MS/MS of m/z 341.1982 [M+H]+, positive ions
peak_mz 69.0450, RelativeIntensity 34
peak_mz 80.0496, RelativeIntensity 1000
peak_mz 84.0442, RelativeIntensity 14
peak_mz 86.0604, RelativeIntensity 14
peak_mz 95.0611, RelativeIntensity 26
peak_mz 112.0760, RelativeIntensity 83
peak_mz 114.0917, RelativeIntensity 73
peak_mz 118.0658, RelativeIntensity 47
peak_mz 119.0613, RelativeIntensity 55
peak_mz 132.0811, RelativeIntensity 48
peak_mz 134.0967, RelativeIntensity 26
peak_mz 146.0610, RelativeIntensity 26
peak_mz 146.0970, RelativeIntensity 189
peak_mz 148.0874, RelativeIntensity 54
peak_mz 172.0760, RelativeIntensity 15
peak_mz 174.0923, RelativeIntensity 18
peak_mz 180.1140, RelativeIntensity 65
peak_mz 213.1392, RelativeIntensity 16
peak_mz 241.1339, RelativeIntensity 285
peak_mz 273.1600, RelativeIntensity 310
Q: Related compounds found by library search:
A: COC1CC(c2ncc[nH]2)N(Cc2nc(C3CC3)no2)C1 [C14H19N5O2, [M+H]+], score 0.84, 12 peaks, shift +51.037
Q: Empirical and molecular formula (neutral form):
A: C19H24N4O2
Q: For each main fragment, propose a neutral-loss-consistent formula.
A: 273.1600 C16H21N2O2+, 241.1339 C15H17N2O+, 80.0496 C5H6N+
Q: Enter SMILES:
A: COC1CC(c2ncc[nH]2)N(CC(=O)N2CCCc3ccccc32)C1
Q: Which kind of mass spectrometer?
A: Bruker timsTOF Pro 2
Q: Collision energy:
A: 40 eV
Q: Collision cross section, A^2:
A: 182.2
